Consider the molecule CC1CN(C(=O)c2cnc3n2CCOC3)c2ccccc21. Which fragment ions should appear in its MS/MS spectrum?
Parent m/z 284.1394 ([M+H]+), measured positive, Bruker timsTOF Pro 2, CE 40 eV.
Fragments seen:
118.0662, 183 (C8H8N+); 121.0409, 160 (C6H5N2O+); 124.0641, 233 (C6H8N2O+); 132.0818, 593 (C9H10N+); 142.0662, 360 (C10H8N+); 160.0767, 211 (C10H10NO+); 268.1095, 192 (C15H14N3O2+); 284.1400, 999 (C16H18N3O2+)
CCS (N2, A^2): 168.6
